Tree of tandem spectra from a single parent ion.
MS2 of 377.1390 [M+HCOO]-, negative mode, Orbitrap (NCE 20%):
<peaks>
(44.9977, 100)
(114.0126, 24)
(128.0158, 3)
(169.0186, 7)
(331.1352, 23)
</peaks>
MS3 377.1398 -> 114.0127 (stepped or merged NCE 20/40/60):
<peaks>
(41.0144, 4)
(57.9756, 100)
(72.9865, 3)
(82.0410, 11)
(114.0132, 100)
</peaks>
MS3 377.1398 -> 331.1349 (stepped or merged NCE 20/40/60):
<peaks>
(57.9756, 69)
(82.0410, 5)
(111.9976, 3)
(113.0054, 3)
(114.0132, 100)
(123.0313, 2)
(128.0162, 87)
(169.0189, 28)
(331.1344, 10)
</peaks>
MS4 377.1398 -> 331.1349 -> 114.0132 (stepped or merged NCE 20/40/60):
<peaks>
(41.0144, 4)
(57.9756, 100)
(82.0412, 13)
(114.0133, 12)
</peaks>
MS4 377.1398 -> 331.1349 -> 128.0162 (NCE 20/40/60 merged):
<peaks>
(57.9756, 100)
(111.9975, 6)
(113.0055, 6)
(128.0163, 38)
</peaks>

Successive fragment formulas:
C16H21N6O3S- -(C13H17N3O3)-> C3H4N3S-
C16H21N6O3S- -(CH2O2)-> C15H19N6OS- -(C12H15N3O)-> C3H4N3S-
C16H21N6O3S- -(CH2O2)-> C15H19N6OS- -(C12H15N2O)-> C3H4N4S-
State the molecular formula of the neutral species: C15H20N6OS
Structure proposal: Cc1nnc(SCC(=O)N2CCN(c3ccccc3)CC2)n1N
